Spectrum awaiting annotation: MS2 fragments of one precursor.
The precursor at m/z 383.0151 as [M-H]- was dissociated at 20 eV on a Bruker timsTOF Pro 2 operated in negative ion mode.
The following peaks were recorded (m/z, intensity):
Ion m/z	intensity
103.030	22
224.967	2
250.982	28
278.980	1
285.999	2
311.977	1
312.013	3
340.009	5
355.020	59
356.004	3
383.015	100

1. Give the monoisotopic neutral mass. 384.0222
2. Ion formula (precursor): C17H12BrN4O2-
3. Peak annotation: 356.004 C16H11BrN3O2-; 355.020 C16H12BrN4O-; 340.009 C16H11BrN3O-; 250.982 C10H8BrN2O-; 103.030 C6H3N2-
4. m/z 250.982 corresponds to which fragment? C10H8BrN2O-
5. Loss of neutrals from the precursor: CHN (hydrogen cyanide) to 356.004, CO (carbon monoxide) to 355.020, CHNO (isocyanic acid) to 340.009
6. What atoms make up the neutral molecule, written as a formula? C17H13BrN4O2
7. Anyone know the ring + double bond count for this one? 13
8. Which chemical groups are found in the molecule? amide; lactam; nitrile; benzene ring; pyridine; piperazine; aryl bromide
9. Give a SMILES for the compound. N#Cc1ccc(C(=O)N2CCNC(=O)C2c2ccc(Br)cc2)nc1
